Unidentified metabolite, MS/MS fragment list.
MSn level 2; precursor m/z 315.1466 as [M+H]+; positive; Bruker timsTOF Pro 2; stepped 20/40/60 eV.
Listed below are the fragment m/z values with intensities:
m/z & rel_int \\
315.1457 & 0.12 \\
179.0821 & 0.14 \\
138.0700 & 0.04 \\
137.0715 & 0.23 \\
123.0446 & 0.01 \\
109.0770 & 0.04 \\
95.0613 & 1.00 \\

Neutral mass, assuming [M+H]+: 315.1466 - 1.0073 = 314.1393 Da.
Entry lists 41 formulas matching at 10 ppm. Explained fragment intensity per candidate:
C14H23N2O4P -0.7 ppm, 100%
C13H19FN4O4 +0.9 ppm, 100%
C16H18N4O3 +4.6 ppm, 100%
Result: C16H18N4O3 (+4.6 ppm, RDBE 10). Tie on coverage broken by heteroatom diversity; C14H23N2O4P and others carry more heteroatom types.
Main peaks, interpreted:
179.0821 C9H11N2O2+, loss of C7H8N2O
138.0700 C8H10O2+, loss of C8H9N4O
109.0770 C6H9N2+, loss of C10H10N2O3
95.0613 C5H7N2+, loss of C11H12N2O3
Portions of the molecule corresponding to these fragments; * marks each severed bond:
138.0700 *c1ccc(OC)cc1OC
109.0770 *CCc1cnn(C)c1
95.0613 *Cc1cnn(C)c1
The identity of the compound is COc1ccc(-c2noc(CCc3cnn(C)c3)n2)c(OC)c1, formula C16H18N4O3.
